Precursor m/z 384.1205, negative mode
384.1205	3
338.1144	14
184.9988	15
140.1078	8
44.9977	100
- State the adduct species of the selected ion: [M+HCOO]-
- Formula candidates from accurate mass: C16H19F2N3OS (+1.8 ppm), C16H22NO5P (-3.7 ppm), C12H18N7O3P (+4.2 ppm); 29 CHNOPSFCl formulas within 5 ppm
- Composition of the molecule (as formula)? C16H19F2N3OS
- Canonical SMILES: CC(C)(C)NC(=O)C1CCN(c2nc3c(F)cc(F)cc3s2)C1
- Instrument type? Orbitrap ID-X, MSn scans merged into one pseudo-MS2
- Energy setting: stepped or merged NCE 15/20/40/60
